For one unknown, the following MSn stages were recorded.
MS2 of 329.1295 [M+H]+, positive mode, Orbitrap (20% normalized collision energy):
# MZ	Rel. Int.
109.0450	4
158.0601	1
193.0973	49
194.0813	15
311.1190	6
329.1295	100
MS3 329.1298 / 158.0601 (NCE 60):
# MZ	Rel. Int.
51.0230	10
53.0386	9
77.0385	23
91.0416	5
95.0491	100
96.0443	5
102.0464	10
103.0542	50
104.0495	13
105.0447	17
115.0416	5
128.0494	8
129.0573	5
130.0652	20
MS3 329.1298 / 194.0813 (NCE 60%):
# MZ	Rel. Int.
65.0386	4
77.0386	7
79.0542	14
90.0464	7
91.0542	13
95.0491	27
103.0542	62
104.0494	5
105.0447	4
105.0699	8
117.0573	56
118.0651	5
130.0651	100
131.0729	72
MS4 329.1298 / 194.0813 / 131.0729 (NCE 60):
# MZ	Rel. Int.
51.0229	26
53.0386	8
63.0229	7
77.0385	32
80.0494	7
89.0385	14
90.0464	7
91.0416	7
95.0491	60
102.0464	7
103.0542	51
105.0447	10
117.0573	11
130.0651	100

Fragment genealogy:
C18H18FN2O3+, minus C8H10FNO2 gives C10H8NO+
Chemical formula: C18H17FN2O3. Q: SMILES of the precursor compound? O=C(Cc1ccc(F)cc1)NCc1ccc(C(=O)O)c(C2CC2)n1.
